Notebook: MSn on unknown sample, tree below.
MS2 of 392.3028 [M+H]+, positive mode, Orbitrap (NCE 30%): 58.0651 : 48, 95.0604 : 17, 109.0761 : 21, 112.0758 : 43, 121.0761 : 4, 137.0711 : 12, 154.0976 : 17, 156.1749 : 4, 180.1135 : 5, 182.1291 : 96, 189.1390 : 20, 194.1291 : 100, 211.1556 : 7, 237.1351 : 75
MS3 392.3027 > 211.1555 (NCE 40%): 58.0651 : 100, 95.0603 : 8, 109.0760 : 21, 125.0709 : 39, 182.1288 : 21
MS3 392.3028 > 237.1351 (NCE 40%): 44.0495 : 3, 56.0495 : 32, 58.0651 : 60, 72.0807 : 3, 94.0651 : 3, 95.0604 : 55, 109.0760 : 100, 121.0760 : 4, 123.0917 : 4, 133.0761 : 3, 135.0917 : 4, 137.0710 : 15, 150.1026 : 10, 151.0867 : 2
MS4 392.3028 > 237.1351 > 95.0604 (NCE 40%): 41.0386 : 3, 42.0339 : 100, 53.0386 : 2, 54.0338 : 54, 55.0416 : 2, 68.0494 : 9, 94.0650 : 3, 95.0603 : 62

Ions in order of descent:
C21H38N5O2+ -(C11H19NO)-> C10H19N4O+
C21H38N5O2+ -(C10H21N)-> C11H17N4O2+ -(C6H10N2O2)-> C5H7N2+
Which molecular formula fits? C21H37N5O2
Structure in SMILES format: CCC1(CC)CCC(NC(=O)NCC2OCCN(C)C2c2cnn(C)c2)CC1
